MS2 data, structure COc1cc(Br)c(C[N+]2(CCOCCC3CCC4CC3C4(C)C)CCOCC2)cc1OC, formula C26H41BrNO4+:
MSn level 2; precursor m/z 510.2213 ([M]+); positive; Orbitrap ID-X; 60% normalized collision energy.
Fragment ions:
over 30%:
228.9862 [C9H10BrO2+]
5 to 30%:
107.0491 [C7H7O+], 184.9599 [C7H6BrO+]
up to 5%:
213.9627 [C8H7BrO2+]
